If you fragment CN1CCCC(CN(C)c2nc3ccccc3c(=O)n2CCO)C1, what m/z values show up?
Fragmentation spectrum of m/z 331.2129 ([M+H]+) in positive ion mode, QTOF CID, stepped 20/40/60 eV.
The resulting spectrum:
mz: 331.2135 intensity: 999
mz: 189.0667 intensity: 672
mz: 146.0243 intensity: 597
mz: 112.1129 intensity: 421
mz: 90.0347 intensity: 75
mz: 232.1091 intensity: 32
mz: 145.0405 intensity: 25
Collision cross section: 176.9
